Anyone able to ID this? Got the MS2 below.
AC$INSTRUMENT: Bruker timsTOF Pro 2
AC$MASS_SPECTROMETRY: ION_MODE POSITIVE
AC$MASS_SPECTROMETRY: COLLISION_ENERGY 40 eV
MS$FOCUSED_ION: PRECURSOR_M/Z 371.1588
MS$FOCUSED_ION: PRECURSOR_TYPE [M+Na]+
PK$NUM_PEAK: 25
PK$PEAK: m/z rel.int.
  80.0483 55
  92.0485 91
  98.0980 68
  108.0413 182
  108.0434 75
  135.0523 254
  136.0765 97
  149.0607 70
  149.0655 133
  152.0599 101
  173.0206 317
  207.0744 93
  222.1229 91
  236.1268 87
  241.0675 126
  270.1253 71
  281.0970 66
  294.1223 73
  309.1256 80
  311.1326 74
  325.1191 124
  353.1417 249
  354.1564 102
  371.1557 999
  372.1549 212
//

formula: C18H24N2O5
smiles: COCC1(C(N)=O)CCCN1C(=O)c1ccc(OC2CC2)cc1OC
